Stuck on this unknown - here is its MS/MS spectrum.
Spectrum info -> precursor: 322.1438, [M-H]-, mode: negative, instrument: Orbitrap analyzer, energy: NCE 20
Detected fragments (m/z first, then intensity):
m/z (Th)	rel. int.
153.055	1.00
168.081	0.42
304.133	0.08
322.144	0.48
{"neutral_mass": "323.1521", "precursor_ion": "C20H20NO3-", "fragments": "304.133 C20H18NO2-; 168.081 C12H10N-; 153.055 C8H9O3-", "neutral_losses": "H2O (water) to 304.133", "formula": "C20H21NO3", "rdbe": "11", "groups": "carboxylic acid; amide; benzene ring", "smiles": "O=C(O)C1CCCCC1C(=O)Nc1ccccc1-c1ccccc1", "name": "2-[([1,1'-biphenyl]-2-ylamino)carbonyl]cyclohexanecarboxylic acid"}
